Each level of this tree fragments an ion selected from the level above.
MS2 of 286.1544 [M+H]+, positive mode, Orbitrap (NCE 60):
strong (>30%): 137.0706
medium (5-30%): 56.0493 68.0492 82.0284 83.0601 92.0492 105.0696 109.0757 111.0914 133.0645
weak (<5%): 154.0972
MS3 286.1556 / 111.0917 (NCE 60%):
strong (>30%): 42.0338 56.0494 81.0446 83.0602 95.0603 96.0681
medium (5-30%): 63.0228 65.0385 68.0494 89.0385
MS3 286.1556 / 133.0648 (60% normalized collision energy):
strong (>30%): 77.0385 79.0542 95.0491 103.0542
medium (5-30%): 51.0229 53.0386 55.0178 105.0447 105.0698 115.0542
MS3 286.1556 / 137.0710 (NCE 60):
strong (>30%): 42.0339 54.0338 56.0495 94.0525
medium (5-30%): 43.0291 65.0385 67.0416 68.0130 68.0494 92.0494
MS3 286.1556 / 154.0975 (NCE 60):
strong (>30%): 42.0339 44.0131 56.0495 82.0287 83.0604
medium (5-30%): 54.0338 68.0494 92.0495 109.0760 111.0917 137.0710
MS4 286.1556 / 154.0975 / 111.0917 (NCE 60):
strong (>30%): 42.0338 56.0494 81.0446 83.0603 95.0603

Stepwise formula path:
C16H20N3O2+, minus C10H9NO2 gives C6H11N2+
C16H20N3O2+, minus C7H11N3O gives C9H9O+
C16H20N3O2+, minus C9H11NO gives C7H9N2O+
C16H20N3O2+, minus C9H8O gives C7H12N3O+, minus CHNO gives C6H11N2+
Molecular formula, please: C16H19N3O2
Annotation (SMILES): OC1Cc2ccccc2C1NC(=O)c1cn(C)nc1CC
